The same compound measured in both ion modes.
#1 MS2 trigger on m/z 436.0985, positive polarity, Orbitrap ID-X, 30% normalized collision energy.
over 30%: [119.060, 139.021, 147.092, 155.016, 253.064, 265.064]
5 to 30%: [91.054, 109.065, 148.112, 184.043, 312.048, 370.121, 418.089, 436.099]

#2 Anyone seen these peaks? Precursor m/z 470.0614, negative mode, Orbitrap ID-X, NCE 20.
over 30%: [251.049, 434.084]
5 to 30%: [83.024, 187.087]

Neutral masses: 435.0912 from 436.0985 as [M+H]+; 435.0920 from 470.0614 as [M+Cl]-.
Which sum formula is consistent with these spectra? C19H21N3O5S2
Determine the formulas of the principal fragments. from the [M+Cl]- precursor, 434.084 C19H20N3O5S2-
SMILES: Cc1ccc(S(=O)(=O)Cc2noc(CCNS(=O)(=O)c3ccc(C)cc3)n2)cc1
Identify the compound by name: 4-METHYL-N-(2-{3-[(4-METHYLBENZENESULFONYL)METHYL]-1,2,4-OXADIAZOL-5-YL}ETHYL)BENZENE-1-SULFONAMIDE
